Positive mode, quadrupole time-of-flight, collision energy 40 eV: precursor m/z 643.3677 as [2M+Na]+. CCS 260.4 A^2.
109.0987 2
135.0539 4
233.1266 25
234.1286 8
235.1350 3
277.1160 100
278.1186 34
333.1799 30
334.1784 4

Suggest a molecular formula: C16H26N2O4. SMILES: CCC(CC)(C(=O)NCc1cc(C)on1)C(=O)OC(C)(C)C. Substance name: tert-butyl 2-ethyl-2-{[(5-methyl-1,2-oxazol-3-yl)methyl]carbamoyl}butanoate.
